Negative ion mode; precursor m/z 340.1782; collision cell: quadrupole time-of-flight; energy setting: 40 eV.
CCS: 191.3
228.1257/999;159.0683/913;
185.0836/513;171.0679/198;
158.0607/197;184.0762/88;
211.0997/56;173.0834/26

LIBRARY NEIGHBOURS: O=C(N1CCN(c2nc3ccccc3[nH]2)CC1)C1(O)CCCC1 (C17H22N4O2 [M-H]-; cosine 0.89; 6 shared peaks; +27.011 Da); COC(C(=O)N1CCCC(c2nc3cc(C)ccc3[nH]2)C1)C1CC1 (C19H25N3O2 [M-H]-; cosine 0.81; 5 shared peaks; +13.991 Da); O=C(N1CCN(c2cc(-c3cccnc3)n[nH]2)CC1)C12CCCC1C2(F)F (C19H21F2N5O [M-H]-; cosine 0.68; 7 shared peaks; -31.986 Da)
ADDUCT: [M-H]-
NEUTRAL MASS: 341.1852
CANDIDATE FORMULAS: C18H23N5O2 (+0.9 ppm), C16H28N3O3P (-4.0 ppm), C17H28ClN3O2 (-4.5 ppm), C12H28ClN5O4 (+7.3 ppm); 32 CHNOPSFCl formulas within 10 ppm
FORMULA: C18H23N5O2
PRECURSOR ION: C18H22N5O2-
FRAGMENTS: 228.1257 C12H14N5-, 211.0997 C12H11N4-, 185.0836 C10H9N4-, 171.0679 C9H7N4-, 159.0683 C8H7N4-
SMILES: O=C(C(O)C1CCC1)N1CCN(c2cc(-c3cccnc3)n[nH]2)CC1
